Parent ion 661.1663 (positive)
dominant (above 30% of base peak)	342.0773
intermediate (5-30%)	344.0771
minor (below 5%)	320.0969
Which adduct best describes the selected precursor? [2M+Na]+. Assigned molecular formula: C16H17NO4S. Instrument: Bruker timsTOF Pro 2. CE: 20/40/60 eV combined. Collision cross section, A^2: 239.1.
